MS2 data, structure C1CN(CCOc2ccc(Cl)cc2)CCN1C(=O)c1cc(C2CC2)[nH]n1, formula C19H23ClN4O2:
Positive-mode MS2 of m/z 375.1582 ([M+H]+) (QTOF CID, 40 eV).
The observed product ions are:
77.0392 (8), 113.1078 (2), 122.0843 (3), 134.0733 (9), 135.0557 (100), 155.0260 (2), 177.0897 (2), 178.0982 (22), 190.0978 (2), 198.0684 (6), 204.1140 (34), 241.1109 (16), 332.1172 (33)
CCS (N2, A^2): 200.0
